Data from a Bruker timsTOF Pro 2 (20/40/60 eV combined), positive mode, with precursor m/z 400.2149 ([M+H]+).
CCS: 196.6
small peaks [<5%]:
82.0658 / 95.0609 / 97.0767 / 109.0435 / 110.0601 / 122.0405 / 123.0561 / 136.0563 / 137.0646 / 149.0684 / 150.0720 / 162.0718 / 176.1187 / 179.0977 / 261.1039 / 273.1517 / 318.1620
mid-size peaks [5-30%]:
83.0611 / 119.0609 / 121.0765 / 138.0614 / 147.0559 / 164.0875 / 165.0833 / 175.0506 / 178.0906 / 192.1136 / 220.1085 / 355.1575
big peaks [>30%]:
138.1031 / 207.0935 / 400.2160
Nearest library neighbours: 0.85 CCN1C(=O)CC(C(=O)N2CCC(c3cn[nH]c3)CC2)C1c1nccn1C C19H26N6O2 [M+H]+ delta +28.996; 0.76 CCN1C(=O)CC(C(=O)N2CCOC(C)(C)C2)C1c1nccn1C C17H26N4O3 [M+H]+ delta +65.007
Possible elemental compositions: C18H35F2NO2S2 (-0.3 ppm), C21H26FN5O2 (+1.4 ppm), C18H30ClF4N3 (+3.0 ppm), C13H30FN7O4S (+3.1 ppm), C14H31F2N7S2 (+6.5 ppm); 60 CHNOPSFCl formulas within 10 ppm
Candidate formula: C21H26FN5O2
Which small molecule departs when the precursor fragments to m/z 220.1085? C10H13FN2
Assigned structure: CCN1C(=O)CC(C(=O)N2CCN(c3cccc(F)c3)CC2)C1c1nccn1C
Compound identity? (4S,5S)-1-ethyl-4-[4-(3-fluorophenyl)piperazine-1-carbonyl]-5-(1-methyl-1H-imidazol-2-yl)pyrrolidin-2-one
